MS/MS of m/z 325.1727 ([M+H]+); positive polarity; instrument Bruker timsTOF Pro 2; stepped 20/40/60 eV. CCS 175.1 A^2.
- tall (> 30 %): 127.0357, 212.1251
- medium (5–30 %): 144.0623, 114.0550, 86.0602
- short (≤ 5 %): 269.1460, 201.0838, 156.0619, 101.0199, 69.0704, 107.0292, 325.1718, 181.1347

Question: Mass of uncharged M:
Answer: 324.1649
Question: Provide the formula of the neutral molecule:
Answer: C17H22F2N2O2
Question: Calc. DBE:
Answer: 7
Question: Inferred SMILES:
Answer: CCC(=O)NCC(=O)N(Cc1cc(F)ccc1F)C1CCCC1
